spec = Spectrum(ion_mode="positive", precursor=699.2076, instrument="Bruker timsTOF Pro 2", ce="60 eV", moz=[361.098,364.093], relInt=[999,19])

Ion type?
[2M+Na]+
State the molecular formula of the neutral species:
C19H18N2O2S
